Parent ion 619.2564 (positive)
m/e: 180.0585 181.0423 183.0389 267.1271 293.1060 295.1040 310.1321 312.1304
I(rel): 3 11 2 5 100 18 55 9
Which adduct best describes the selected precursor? [2M+H]+. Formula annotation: C15H20ClN3O2. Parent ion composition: C30H41Cl2N6O4+. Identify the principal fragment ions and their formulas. 310.1321 C15H21ClN3O2+; 293.1060 C15H18ClN2O2+; 181.0423 C10H10ClO+. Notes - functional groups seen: amide, urea, benzene ring, pyrrolidine, aryl chloride. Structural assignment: CC(C)c1ccc(C(=O)NC2CCN(C(N)=O)C2)cc1Cl. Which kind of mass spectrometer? Bruker timsTOF Pro 2. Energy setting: stepped 20/40/60 eV. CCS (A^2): 240.8.
